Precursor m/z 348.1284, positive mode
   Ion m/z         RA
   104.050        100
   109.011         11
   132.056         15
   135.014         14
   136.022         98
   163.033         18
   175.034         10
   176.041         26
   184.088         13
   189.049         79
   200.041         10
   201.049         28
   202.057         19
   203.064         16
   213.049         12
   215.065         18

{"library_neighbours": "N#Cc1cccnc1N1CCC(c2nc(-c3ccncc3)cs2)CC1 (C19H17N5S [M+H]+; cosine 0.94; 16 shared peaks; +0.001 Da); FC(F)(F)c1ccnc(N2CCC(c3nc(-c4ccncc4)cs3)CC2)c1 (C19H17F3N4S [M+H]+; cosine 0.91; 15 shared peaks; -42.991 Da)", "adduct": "[M+H]+", "neutral_mass": "347.1205", "formula": "C19H17N5S", "smiles": "c1(C2CCN(c3ccc(C#N)cn3)CC2)nc(-c2ccncc2)cs1", "instrument": "Bruker timsTOF Pro 2", "collision_energy": "60 eV", "ccs": "174.0"}
